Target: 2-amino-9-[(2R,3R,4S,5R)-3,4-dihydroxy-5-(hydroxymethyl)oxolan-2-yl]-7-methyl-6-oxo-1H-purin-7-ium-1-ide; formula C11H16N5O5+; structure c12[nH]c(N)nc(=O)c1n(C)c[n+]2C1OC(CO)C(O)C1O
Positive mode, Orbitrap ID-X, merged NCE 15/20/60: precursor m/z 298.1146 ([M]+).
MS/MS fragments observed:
124.0505	86
142.0611	40
149.0459	67	C6H5N4O+
166.0726	999	C6H8N5O+
167.0566	262
